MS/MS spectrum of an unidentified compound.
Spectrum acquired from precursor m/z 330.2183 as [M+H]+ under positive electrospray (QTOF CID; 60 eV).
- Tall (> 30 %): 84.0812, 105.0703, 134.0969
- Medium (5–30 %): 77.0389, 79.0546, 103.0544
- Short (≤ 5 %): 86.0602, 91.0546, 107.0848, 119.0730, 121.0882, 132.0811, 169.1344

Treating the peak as [M+H]+ leaves a neutral of 330.2183 - 1.0073 = 329.2110 Da.
Accurate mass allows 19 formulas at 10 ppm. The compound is C19H27N3O2 (+2.1 ppm, 8 rings plus double bonds).
Interpreting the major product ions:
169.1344 C9H17N2O+, loss of C10H11NO
134.0969 C9H12N+, loss of C10H16N2O2
107.0848 C8H11+, loss of C11H17N3O2
105.0703 C8H9+, loss of C11H19N3O2
103.0544 C8H7+, loss of C11H21N3O2
91.0546 C7H7+, loss of C12H21N3O2
84.0812 C5H10N+, loss of C14H18N2O2; tetrahydropyridinium (piperidine type)
79.0546 C6H7+, loss of C13H21N3O2
77.0389 C6H5+, loss of C13H23N3O2; phenyl
Structure: Cc1cccc(C)c1NCC(=O)N1CCCC(N2CCCC2=O)C1 (C19H27N3O2).
Can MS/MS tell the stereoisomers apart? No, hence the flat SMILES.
